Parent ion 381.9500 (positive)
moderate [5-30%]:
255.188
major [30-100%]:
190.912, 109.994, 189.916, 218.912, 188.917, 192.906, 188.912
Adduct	[M+H]+
Formula	C12H13BrClNO4S
Groups	carboxylic acid, sulfonamide, benzene ring, piperidine, aryl chloride, aryl bromide
Smiles	O=C(O)C1CCCN(S(=O)(=O)c2cccc(Br)c2Cl)C1
Instrument	Bruker timsTOF Pro 2
Collision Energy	60 eV
Ccs	164.3
